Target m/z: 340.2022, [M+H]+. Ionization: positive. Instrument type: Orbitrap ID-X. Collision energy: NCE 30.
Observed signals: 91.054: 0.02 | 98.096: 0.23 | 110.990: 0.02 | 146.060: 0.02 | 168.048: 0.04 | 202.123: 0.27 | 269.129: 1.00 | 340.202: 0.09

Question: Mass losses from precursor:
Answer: C4H9N (pyrrolidine) to 269.129
Question: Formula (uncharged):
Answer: C20H25N3O2
Question: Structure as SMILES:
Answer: CCc1ccc(NC(=O)c2ccc(=O)n(CCN3CCCC3)c2)cc1
Question: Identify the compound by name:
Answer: N-(4-ETHYLPHENYL)-6-OXO-1-[2-(PYRROLIDIN-1-YL)ETHYL]-1,6-DIHYDROPYRIDINE-3-CARBOXAMIDE
